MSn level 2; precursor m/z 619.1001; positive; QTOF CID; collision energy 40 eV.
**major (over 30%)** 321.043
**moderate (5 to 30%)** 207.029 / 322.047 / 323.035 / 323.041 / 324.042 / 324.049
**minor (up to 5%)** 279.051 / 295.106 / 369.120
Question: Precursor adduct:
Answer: [2M+Na]+
Question: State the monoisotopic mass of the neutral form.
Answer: 298.0543
Question: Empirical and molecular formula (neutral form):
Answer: C13H15ClN2O2S
Question: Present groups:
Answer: amide, thiophene, aryl chloride
Question: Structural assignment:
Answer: Cc1csc(C(=O)N2CC(NC(=O)C3CC3)C2)c1Cl
Question: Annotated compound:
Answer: N-[1-(3-chloro-4-methylthiophene-2-carbonyl)azetidin-3-yl]cyclopropanecarboxamide
